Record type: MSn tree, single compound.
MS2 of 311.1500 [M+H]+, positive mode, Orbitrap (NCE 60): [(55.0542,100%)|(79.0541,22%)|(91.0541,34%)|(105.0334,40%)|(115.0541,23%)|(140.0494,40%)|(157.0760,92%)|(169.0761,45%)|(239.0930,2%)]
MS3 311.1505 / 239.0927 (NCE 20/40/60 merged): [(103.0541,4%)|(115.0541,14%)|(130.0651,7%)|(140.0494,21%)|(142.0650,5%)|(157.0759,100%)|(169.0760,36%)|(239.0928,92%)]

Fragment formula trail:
C17H19N4O2+, minus C4H8O gives C13H11N4O+
Formula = C17H18N4O2
Smiles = OC(c1ccccc1)c1cnn(Cc2nc(CC3CC3)no2)c1
